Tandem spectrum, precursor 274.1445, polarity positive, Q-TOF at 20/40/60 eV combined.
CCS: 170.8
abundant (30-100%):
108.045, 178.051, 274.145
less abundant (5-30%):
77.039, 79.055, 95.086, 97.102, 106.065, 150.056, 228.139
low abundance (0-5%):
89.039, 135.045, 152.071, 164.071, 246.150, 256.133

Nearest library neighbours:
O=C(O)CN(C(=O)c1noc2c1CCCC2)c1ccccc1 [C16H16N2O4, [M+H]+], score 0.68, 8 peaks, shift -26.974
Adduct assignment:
[M+H]+
Neutral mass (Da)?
273.1365
Formula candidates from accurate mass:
C7H21FN5O3P (+2.3 ppm), C16H19NO3 (+2.7 ppm), C10H21F2NO5 (-5.7 ppm); 14 CHNOPSFCl formulas within 10 ppm
What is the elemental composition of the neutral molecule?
C16H19NO3
Give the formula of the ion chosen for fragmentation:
C16H20NO3+
Diagnostic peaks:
77.039 = phenyl
Inferred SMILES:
O=C(O)Cc1ccc(NC(=O)C2CCC=CCC2)cc1
